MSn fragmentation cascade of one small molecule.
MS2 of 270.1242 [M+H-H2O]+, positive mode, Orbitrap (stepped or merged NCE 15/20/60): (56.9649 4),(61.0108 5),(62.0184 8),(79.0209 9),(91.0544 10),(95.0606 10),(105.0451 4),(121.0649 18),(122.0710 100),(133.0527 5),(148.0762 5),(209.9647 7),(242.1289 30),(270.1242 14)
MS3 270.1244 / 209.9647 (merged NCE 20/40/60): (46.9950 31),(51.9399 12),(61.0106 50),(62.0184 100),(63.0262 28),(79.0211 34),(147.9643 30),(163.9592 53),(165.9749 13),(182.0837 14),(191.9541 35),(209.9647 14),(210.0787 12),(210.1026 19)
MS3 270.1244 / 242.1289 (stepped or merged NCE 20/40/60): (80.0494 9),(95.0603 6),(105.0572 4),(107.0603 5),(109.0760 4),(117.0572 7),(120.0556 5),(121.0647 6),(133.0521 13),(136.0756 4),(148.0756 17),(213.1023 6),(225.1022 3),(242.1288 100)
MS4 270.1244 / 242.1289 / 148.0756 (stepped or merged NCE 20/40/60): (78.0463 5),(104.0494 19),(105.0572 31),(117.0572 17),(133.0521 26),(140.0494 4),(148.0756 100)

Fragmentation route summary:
C15H16N3O2+, minus CO gives C14H16N3O+, minus C5H6N2 gives C9H10NO+
Formula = C15H17N3O3
Smiles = COc1cccc(C(O)C(=O)N2CCc3cn[nH]c3C2)c1
